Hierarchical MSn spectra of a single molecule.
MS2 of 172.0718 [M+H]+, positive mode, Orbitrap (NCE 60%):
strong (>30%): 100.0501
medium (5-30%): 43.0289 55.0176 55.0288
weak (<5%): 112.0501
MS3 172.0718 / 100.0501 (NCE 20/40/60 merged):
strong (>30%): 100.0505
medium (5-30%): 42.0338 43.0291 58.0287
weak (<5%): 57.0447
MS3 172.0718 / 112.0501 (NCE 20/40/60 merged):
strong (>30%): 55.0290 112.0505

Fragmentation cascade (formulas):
C6H10N3O3+, minus C3H4O2 gives C3H6N3O+
C6H10N3O3+, minus C2H4O2 gives C4H6N3O+
Formula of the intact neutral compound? C6H9N3O3. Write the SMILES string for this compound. Cn1cnn(CCC(=O)O)c1=O.
